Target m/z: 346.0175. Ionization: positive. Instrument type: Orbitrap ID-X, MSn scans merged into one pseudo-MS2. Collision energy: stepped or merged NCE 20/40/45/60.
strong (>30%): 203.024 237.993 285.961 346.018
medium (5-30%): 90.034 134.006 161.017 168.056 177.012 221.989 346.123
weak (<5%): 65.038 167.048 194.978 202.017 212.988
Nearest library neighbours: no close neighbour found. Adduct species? [M+H]+. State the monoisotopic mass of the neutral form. 345.0106. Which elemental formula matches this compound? C13H13Cl2N3O2S. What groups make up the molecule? sulfone, aniline nitrogen, benzene ring, pyrimidine, aryl chloride. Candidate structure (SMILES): CC(C)S(=O)(=O)c1ccccc1Nc1nc(Cl)ncc1Cl.
